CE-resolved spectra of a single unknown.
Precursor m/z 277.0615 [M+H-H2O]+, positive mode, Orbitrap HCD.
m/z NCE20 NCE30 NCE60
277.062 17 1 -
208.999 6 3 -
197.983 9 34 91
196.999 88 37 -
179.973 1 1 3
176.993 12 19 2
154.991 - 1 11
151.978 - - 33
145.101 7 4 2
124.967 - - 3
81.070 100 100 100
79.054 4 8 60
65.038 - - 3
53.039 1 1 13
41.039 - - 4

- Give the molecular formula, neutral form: C11H13F3N2O2S
- Output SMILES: O=C(NCC1(O)CCCC1)c1ncsc1C(F)(F)F
